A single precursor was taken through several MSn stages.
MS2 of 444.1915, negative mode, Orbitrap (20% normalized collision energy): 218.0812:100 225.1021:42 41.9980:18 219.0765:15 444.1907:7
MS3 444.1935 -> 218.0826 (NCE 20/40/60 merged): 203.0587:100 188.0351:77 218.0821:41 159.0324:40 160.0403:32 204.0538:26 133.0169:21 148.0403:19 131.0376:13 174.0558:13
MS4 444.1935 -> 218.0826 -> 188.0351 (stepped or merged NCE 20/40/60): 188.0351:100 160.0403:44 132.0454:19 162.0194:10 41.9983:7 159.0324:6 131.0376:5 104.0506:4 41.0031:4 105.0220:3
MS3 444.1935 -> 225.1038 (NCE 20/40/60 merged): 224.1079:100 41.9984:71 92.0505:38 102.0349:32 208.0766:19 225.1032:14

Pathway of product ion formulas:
C26H26N3O4- -(C14H14N2O)-> C12H12NO3- -(C2H6)-> C10H6NO3-
C26H26N3O4- -(C12H13NO3)-> C14H13N2O-
What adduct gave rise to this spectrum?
[M-H]-
What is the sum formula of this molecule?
C26H27N3O4
Resolved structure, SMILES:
COc1ccc(N2CC(NC(=O)NC(c3ccccc3)c3ccccc3)CC2=O)cc1OC
